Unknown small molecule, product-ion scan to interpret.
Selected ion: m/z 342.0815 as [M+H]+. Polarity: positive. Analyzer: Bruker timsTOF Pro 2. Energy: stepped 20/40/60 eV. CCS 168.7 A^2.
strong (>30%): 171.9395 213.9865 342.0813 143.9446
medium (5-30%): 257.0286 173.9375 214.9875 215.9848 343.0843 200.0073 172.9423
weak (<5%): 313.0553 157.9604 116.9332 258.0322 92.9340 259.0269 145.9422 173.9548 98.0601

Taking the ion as [M+H]+, the neutral mass is 342.0815 - 1.0073 = 341.0742 Da.
The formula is C14H20BrN3O2 (+1.0 ppm, RDBE 6).
The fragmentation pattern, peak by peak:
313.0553 C13H18BrN2O2+, loss of CH3N
257.0286 C10H14BrN2O+, loss of C4H7NO
213.9865 C8H9BrNO+, loss of C6H12N2O
171.9395 C5H3BrNO+, loss of C9H18N2O
143.9446 C4H3BrN+, loss of C10H18N2O2
Taken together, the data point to CC(C)n1cc(Br)cc1C(=O)N1CCOC2(CNC2)C1 (C14H20BrN3O2).
